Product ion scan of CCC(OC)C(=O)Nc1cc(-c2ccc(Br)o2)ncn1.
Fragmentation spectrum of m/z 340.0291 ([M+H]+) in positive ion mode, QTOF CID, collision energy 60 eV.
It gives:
Weak (up to 5%)	78.035, 134.049, 147.079, 160.051 [C8H6N3O+], 161.059
Medium (5 to 30%)	73.066 [C4H9O+], 105.045, 132.056 [C7H6N3+], 140.934, 167.945, 171.940, 195.940, 212.967, 239.978 [C8H7BrN3O+]
Strong (over 30%)	106.053, 133.064
Ion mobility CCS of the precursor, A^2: 172.9
